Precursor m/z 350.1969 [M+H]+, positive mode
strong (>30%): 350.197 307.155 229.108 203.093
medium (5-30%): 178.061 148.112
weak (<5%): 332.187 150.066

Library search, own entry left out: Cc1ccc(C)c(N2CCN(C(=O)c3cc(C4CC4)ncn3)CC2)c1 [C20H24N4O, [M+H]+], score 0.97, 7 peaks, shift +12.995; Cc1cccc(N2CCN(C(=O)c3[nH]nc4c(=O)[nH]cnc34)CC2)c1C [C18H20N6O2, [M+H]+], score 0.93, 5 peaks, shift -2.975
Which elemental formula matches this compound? C20H23N5O
Main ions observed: 332.187 C20H22N5+; 307.155 C18H19N4O+; 229.108 C12H13N4O+; 203.093 C10H11N4O+; 148.112 C10H14N+
Best-matching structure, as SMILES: Cc1ccc(C)c(N2CCN(C(=O)c3cc(C)n4nccc4n3)CC2)c1
Compound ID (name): 1-(2,5-DIMETHYLPHENYL)-4-{7-METHYLPYRAZOLO[1,5-A]PYRIMIDINE-5-CARBONYL}PIPERAZINE
MS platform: Orbitrap ID-X
Collision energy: NCE 30%
